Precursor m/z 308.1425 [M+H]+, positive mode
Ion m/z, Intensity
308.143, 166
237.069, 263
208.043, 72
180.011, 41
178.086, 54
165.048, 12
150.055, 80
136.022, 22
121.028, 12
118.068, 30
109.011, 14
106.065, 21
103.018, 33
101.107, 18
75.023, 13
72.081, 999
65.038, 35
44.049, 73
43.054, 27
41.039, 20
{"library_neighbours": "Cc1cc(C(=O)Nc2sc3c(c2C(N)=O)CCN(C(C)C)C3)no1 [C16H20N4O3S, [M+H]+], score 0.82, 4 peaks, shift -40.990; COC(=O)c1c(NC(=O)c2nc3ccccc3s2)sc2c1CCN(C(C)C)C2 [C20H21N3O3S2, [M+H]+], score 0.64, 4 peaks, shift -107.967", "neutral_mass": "307.1354", "candidate_formulas": "C15H21N3O2S (-0.7 ppm), C13H23FNO4P (+1.1 ppm), C15H18F5N (-2.3 ppm), C8H18FN9OS (+4.3 ppm); 15 CHNOPSFCl formulas within 5 ppm", "formula": "C15H21N3O2S", "fragments": "237.069 C11H13N2O2S+; 208.043 C10H10NO2S+; 150.055 C8H8NO2+; 72.081 C4H10N+; 44.049 C2H6N+", "smiles": "CCCN1CNC(=S)N(c2ccc(C(=O)OCC)cc2)C1", "instrument": "Orbitrap ID-X, MSn scans merged into one pseudo-MS2", "collision_energy": "stepped or merged NCE 15/20/40/60"}
